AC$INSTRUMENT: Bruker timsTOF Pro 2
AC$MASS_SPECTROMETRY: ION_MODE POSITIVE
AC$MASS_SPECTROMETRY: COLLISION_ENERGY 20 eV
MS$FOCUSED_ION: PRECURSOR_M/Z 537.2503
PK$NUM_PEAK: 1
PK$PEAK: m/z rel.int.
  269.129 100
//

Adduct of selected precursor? [2M+H]+. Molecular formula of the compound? C16H16N2O2. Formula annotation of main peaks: 269.129 C16H17N2O2+. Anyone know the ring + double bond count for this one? 10.
